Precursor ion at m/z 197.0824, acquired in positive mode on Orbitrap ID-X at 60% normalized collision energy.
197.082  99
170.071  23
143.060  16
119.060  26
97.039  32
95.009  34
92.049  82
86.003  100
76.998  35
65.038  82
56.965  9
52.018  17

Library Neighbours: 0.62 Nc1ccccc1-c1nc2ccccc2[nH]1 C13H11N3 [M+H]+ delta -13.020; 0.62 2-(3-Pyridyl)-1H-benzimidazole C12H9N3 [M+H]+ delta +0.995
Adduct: [M+H-H2O]+
Candidate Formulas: C11H10N4O (+1.1 ppm), C7H15FO6 (+2.0 ppm), C11H18S2 (+3.2 ppm), C8H11FN4O2 (-4.3 ppm)
Formula: C11H10N4O
Fragments: 170.071 C10H8N3+; 119.060 C7H7N2+; 92.049 C6H6N+
Neutral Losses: CHN (hydrogen cyanide) to 170.071
Class: Anilides
Name: BG45
Smiles: Nc1ccccc1NC(=O)c1cnccn1
